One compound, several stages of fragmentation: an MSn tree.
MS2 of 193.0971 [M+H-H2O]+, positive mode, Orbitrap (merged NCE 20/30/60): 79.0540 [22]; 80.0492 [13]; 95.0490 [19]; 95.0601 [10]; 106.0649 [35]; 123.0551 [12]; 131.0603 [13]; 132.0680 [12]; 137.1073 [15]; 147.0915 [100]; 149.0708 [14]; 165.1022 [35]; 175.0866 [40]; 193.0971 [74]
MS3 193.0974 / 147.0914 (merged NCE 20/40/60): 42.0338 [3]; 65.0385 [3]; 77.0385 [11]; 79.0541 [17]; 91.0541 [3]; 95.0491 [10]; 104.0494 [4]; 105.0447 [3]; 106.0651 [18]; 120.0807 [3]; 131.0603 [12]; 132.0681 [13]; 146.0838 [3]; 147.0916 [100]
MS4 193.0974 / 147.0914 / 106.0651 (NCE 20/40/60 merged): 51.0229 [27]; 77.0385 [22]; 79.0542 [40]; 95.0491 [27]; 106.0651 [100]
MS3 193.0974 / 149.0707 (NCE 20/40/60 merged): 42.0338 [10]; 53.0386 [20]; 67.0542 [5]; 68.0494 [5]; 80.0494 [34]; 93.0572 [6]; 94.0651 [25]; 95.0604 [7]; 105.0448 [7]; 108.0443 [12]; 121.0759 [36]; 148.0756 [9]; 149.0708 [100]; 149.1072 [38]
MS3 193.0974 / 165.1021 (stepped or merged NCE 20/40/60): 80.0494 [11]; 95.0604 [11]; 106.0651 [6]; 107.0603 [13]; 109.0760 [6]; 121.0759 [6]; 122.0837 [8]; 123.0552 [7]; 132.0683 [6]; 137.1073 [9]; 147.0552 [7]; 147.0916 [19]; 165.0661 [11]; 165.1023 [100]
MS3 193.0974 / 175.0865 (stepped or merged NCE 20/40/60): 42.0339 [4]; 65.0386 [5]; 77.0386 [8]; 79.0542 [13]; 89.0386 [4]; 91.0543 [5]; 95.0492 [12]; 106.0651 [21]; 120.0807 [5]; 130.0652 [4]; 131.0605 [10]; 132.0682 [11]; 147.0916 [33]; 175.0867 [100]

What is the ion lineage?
C10H13N2O2+, minus CH2O2 gives C9H11N2+, minus C2H3N gives C7H8N+
C10H13N2O2+, minus C2H4O gives C8H9N2O+
C10H13N2O2+, minus CO gives C9H13N2O+
C10H13N2O2+, minus H2O gives C10H11N2O+
1. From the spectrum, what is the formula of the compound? C10H14N2O3
2. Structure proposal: Cn1cc(C(=O)O)c(C2CCOCC2)n1
